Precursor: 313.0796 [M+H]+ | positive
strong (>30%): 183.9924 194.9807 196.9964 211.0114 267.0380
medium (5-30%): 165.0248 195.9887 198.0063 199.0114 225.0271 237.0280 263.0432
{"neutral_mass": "312.0715", "formula": "C12H16N4O2S2", "precursor_ion": "C12H17N4O2S2+", "rdbe": "7", "smiles": "CSc1nc2ncnc(N3CCCC(O)(CO)C3)c2s1", "name": "3-(hydroxymethyl)-1-[2-(methylsulfanyl)-[1,3]thiazolo[4,5-d]pyrimidin-7-yl]piperidin-3-ol", "instrument": "Bruker timsTOF Pro 2", "collision_energy": "60 eV", "ccs": "166.9"}
